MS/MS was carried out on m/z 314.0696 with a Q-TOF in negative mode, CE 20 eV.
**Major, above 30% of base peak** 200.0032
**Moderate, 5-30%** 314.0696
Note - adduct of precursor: [M-H]-. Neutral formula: C13H17NO6S. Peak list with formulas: 200.0032 C7H6NO4S-. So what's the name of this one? 2-[(1,3-dioxaindane-5-sulfonamido)methyl]-3-methylbutanoic acid. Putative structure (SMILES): N(CC(C(=O)O)C(C)C)S(=O)(=O)c1ccc2c(c1)OCO2.
